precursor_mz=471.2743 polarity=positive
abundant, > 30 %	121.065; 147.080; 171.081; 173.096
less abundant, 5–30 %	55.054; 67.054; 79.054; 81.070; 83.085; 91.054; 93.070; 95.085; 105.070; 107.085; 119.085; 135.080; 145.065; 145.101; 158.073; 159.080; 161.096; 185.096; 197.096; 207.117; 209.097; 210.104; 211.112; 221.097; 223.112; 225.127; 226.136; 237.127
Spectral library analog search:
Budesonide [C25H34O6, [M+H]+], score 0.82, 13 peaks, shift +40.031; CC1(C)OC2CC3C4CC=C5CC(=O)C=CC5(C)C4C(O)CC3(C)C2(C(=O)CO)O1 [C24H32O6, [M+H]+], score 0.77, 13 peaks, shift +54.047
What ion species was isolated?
[M+H]+
Possible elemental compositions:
C19H40FN4O6P (+0.2 ppm), C28H38O6 (+0.4 ppm), C18H36F2N6O6 (+1.2 ppm); 60 CHNOPSFCl formulas within 5 ppm
Give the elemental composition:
C28H38O6
What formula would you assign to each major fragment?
173.096 C12H13O+; 171.081 C12H11O+; 147.080 C10H11O+; 121.065 C8H9O+; 95.085 C7H11+
Can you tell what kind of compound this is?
Hydroxysteroids
Substructures:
ketone, alcohol, steroid-type tetracycle
Proposed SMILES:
CC12C=CC(=O)C=C1CCC1C2C(O)CC2(C)C1CC1OC(C3CCCCC3)OC12C(=O)CO
Name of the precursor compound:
Desisobutyrylciclesonide
Instrument:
Orbitrap ID-X
Which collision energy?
60% (normalized)
